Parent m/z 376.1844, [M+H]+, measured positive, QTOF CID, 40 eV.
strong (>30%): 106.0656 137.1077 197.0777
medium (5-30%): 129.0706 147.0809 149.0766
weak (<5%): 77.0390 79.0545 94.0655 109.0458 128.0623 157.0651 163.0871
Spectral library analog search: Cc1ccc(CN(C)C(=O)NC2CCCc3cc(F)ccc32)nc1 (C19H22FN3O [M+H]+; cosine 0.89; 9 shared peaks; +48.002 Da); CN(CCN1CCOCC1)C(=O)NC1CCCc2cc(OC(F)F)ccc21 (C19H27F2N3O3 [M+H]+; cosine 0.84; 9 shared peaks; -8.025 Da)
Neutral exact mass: 375.1758
MolecularFormula: C20H23F2N3O2
What's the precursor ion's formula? C20H24F2N3O2+
Fragmentation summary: 197.0777 C11H11F2O+; 137.1077 C8H13N2+; 106.0656 C7H8N+
Which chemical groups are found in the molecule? urea, benzene ring, pyridine
2D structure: Cc1ccc(CN(C)C(=O)NC2CCCc3cc(OC(F)F)ccc32)nc1
